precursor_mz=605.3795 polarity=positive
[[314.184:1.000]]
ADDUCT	[2M+Na]+
FORMULA	C16H25N3O2
PRECURSOR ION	C32H50N6NaO4+
FRAGMENTS	314.184 C16H25N3NaO2+
INSTRUMENT	Bruker timsTOF Pro 2
COLLISION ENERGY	20 eV
CCS	250.8
